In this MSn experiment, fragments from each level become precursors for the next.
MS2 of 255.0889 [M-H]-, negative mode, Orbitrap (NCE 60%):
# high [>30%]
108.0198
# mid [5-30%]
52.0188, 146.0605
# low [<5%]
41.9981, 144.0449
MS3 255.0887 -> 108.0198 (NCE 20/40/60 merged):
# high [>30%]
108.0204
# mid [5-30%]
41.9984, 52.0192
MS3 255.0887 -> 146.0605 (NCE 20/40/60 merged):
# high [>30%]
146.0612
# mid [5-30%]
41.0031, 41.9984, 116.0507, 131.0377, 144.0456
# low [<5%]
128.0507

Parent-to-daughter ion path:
C13H11N4O2- -(C9H9NO)-> C4H2N3O-
C13H11N4O2- -(C4H3N3O)-> C9H8NO-
Give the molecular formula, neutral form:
C13H12N4O2
Deduced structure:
O=C1CCc2cc(C(=O)Nc3ccn[nH]3)ccc2N1
